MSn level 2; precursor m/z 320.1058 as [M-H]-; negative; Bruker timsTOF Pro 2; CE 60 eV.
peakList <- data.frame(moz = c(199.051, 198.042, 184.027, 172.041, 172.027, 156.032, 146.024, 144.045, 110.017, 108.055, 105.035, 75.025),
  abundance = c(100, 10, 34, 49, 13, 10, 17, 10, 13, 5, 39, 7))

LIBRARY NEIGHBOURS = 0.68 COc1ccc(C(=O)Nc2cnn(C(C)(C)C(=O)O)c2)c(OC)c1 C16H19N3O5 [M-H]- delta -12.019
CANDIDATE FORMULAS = C16H20NO4P (+0.3 ppm), C17H20ClNO3 (-0.3 ppm), C15H16FN3O4 (+1.8 ppm), C13H18F3N3OS (+2.5 ppm), C13H21FNO5P (-3.3 ppm); 51 CHNOPSFCl formulas within 10 ppm
FORMULA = C15H16FN3O4
FRAGMENTS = 199.051 C11H7N2O2-; 146.024 C8H4NO2-; 105.035 C7H5O-
SMILES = COc1ccc(C(=O)Nc2cnn(C(C)(C)C(=O)O)c2)c(F)c1
